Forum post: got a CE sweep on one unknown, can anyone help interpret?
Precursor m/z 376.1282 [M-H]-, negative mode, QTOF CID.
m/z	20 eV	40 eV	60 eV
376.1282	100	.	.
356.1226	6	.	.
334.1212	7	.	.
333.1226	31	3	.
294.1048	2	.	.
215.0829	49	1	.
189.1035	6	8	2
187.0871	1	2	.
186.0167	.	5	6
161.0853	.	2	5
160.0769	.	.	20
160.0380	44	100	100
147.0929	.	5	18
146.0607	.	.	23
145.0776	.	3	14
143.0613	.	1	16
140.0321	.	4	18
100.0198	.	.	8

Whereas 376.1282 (C19H17F3N3O2-) is the most intense fragment under gentle conditions, 160.0380 (C7H5F3N-) prevails under harsh ones.
1. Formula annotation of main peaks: 215.0829 C12H11N2O2-; 160.0769 C10H10NO-; 160.0380 C7H5F3N-; 147.0929 C9H11N2-; 146.0607 C9H8NO-; 145.0776 C9H9N2-; 143.0613 C9H7N2-; 140.0321 C7H4F2N-
2. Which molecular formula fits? C19H18F3N3O2
3. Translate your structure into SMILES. CC(=O)Nc1cccc2c1CCN(C(=O)Nc1ccc(C(F)(F)F)cc1)C2
